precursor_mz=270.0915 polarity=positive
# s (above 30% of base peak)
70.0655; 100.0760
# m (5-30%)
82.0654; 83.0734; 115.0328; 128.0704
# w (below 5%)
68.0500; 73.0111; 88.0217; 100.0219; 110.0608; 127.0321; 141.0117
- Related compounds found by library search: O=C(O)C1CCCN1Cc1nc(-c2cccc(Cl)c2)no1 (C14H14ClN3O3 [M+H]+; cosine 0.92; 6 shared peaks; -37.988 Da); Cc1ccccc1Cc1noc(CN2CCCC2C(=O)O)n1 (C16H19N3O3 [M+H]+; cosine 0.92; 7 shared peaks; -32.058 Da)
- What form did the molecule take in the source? [M+H]+
- Formulas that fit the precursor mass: C11H15N3O3S (+3.0 ppm), C9H17F2N3S2 (+3.8 ppm), C11H18ClF2NS (+9.5 ppm); 27 CHNOPSFCl formulas within 10 ppm
- Candidate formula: C11H15N3O3S
- Which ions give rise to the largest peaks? 115.0328 C4H7N2S+; 100.0760 C5H10NO+; 70.0655 C4H8N+
- Predicted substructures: carboxylic acid; amide; tertiary amine; pyrrolidine; thiazole
- Structure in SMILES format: Cc1csc(NC(=O)CN2CCCC2C(=O)O)n1
- Instrument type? Bruker timsTOF Pro 2
- Which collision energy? 60 eV
- Collision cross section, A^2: 157.0
